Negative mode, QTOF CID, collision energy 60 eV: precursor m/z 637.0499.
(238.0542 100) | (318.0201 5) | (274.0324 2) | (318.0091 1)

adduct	[2M-H]-
neutral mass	319.0281
formula	C12H14ClNO5S
precursor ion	C24H27Cl2N2O10S2-
fragments	238.0542 C11H12NO3S-
smiles	CC1(CNS(=O)(=O)c2ccc(C(=O)O)c(Cl)c2)COC1
